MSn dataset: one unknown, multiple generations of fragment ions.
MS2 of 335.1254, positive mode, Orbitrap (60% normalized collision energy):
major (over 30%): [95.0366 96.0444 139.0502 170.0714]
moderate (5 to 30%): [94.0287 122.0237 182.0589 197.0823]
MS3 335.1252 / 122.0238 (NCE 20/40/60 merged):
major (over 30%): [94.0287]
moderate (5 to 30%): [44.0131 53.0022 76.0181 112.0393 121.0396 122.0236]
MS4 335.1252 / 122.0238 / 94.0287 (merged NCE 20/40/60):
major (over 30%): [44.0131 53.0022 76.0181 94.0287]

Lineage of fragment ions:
C17H15N6O2+, minus C11H11N5 gives C6H4NO2+, minus CO gives C5H4NO+
1. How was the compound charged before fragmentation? [M+H]+
2. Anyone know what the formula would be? C17H14N6O2
3. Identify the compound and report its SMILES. Cn1nc(-c2ccccc2)c2c(NC(=O)c3cncc(O)c3)[nH]nc21
